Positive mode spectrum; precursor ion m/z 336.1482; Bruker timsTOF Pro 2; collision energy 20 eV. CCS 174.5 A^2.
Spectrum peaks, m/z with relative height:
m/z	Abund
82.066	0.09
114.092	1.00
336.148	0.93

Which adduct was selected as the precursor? [M+H]+. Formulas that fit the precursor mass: C13H23FN3O4P (-0.3 ppm), C17H22ClN3O2 (+2.6 ppm), C10H16F3N9O (-6.2 ppm), C12H22ClF4N3O (+6.5 ppm); 49 CHNOPSFCl formulas within 10 ppm. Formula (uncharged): C17H22ClN3O2. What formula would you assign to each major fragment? 114.092 C6H12NO+; 82.066 C5H8N+. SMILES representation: COC1CC(C(=O)NCCc2c[nH]c3ccc(Cl)cc23)N(C)C1. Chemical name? (2S,4S)-N-[2-(5-chloro-1H-indol-3-yl)ethyl]-4-methoxy-1-methylpyrrolidine-2-carboxamide.
